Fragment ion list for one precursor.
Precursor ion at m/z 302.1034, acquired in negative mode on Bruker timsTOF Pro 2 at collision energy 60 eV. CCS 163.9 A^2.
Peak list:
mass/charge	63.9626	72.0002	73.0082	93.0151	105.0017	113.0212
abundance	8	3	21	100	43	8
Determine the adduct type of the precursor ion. [M-H]-. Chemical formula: C14H19F2NO2S. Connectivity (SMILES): c1(F)cc(F)ccc1C(NS(=O)(=O)C1CC1)C(C)(C)C.
